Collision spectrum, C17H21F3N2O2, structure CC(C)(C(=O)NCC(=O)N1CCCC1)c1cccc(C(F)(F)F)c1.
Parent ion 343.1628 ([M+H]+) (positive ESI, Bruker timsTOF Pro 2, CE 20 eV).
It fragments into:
mz,intensity,formula
72.081,64,C4H10N+
112.076,3,C6H10NO+
129.103,4,C6H13N2O+
139.087,4,C7H11N2O+
159.042,2,
187.073,100,C10H10F3+
244.095,36,C12H13F3NO+
272.090,63,C13H13F3NO2+
323.158,5,C17H21F2N2O2+
325.154,18,C17H20F3N2O+
343.164,62,C17H22F3N2O2+
